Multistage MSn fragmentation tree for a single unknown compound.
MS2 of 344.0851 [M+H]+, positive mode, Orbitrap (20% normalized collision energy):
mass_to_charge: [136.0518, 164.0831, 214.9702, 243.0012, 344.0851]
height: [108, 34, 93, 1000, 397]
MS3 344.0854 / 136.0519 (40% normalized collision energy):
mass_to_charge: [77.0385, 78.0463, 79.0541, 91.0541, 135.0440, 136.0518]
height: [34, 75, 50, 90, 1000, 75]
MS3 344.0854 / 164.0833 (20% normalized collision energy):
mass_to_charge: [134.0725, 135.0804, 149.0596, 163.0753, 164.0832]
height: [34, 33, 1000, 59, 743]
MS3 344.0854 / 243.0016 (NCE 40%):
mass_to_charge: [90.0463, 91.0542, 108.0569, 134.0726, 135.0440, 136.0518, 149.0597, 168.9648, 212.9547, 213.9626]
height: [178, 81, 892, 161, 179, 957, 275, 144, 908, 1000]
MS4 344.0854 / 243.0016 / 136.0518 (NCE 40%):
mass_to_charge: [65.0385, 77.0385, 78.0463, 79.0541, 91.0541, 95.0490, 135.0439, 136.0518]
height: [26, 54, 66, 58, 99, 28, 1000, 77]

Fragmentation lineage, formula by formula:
C15H23BrNO3+, minus C5H11BrNO gives C10H12O2+
C15H23BrNO3+, minus C5H11NO gives C10H12BrO2+
Question: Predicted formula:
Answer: C15H22BrNO3
Question: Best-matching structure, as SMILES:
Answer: CCOc1c(CNCC2CCCO2)cc(Br)cc1OC
